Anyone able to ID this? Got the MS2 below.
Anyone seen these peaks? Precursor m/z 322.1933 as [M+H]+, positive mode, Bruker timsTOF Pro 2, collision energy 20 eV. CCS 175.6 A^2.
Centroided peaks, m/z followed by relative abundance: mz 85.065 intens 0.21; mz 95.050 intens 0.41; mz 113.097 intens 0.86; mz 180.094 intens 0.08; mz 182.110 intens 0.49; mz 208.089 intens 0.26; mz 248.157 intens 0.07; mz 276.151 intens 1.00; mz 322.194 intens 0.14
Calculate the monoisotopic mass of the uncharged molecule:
321.1853
Note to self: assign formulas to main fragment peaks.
276.151 C15H19FN3O+; 248.157 C14H19FN3+; 208.089 C10H11FN3O+; 182.110 C9H13FN3+; 180.094 C9H11FN3+; 113.097 C7H13O+; 85.065 C5H9O+
Which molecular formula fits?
C17H24FN3O2
Annotated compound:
1-(1-ethoxycyclopentanecarbonyl)-4-(6-fluoropyridin-2-yl)piperazine
Structure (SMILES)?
CCOC1(C(=O)N2CCN(c3cccc(F)n3)CC2)CCCC1
